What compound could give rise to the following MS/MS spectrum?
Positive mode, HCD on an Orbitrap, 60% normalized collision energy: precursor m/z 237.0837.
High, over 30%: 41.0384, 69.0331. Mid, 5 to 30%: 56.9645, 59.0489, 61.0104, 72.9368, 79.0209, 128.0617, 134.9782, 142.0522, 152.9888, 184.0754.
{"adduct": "[M+H]+", "formula": "C9H11F3N2O2", "smiles": "Cc1cc(C(F)(F)F)nn1CC(C)C(=O)O"}
